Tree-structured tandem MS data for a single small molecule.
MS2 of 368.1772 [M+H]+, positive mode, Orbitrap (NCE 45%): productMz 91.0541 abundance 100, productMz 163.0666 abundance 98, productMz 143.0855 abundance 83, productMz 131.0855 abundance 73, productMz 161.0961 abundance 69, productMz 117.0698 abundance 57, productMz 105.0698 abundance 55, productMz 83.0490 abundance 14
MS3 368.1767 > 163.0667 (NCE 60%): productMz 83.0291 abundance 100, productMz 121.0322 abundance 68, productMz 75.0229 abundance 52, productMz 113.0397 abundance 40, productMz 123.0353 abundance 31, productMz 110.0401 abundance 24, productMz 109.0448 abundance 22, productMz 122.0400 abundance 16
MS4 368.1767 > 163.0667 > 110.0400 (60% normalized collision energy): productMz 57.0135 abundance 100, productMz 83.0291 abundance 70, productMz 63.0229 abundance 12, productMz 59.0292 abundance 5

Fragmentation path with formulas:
C21H23FN3O2+ -(C12H15NO2)-> C9H8FN2+ -(C3H3N)-> C6H5FN+
formula	C21H22FN3O2
smiles	Cn1c(CNC(=O)C2(c3ccccc3)CCOCC2)nc2cc(F)ccc21
